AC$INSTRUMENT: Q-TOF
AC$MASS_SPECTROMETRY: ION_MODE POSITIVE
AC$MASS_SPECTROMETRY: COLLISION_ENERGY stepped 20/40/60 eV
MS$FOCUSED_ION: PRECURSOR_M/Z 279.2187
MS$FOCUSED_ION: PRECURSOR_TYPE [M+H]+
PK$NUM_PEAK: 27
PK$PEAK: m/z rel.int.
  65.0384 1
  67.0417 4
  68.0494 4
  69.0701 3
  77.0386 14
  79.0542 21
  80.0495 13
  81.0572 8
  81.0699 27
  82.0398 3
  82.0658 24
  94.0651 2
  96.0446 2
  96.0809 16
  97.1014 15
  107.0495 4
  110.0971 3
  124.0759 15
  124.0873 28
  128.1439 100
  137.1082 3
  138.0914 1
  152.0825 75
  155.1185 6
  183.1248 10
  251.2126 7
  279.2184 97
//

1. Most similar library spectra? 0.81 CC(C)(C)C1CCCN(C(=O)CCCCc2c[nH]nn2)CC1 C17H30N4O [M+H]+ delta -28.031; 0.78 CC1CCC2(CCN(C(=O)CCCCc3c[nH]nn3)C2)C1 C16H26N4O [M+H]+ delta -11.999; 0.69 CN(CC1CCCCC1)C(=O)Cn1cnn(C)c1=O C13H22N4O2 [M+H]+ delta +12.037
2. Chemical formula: C15H26N4O
3. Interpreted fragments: 152.0825 C7H10N3O+; 128.1439 C8H18N+; 124.0873 C6H10N3+; 97.1014 C7H13+; 96.0809 C6H10N+; 82.0658 C5H8N+; 81.0699 C6H9+; 79.0542 C6H7+
4. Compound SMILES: CC1CCC(N(C)C(=O)CCCCc2c[nH]nn2)CC1
5. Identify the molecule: N-methyl-N-(4-methylcyclohexyl)-5-(1H-1,2,3-triazol-4-yl)pentanamide
